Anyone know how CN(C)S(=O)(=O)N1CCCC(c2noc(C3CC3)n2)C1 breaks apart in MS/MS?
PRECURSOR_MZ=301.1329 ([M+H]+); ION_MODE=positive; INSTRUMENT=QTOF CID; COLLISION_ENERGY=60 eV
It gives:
96.0566 100
82.0662 45 C5H8N+
95.0609 30 C5H7N2+
124.0880 24 C6H10N3+
78.0351 19
80.0502 18 C5H6N+
107.0619 9 C6H7N2+
69.0348 7
164.0832 7 C8H10N3O+
110.0722 7
83.0611 5 C4H7N2+
108.0112 4 C2H6NO2S+
81.0462 3 C4H5N2+
70.0531 3 C3H6N2+
109.0776 3 C6H9N2+
70.0662 3 C4H8N+
79.0298 3 C4H3N2+
106.0662 3
68.0492 2 C4H6N+
108.0697 2 C6H8N2+
